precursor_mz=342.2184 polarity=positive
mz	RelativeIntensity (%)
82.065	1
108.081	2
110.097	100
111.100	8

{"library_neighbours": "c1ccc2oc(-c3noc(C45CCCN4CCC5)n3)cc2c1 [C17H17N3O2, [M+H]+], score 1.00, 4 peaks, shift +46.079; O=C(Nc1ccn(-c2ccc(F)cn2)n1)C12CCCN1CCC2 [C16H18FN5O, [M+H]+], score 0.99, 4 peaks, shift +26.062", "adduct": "[M+H]+", "candidate_formulas": "C11H29FN7O2P (+2.0 ppm), C20H27N3O2 (+2.3 ppm), C14H29F2N3O4 (-4.4 ppm), C12H32ClN7S (-5.0 ppm), C13H24FN9O (+6.9 ppm); 29 CHNOPSFCl formulas within 10 ppm", "formula": "C20H27N3O2", "fragments": "110.097 C7H12N+", "name": "N-[3-(piperidine-1-carbonyl)phenyl]-hexahydro-1H-pyrrolizine-7a-carboxamide", "smiles": "C1CCCCN1C(=O)c1cccc(NC(=O)C23CCCN2CCC3)c1", "instrument": "Bruker timsTOF Pro 2", "collision_energy": "40 eV", "ccs": "194.0"}
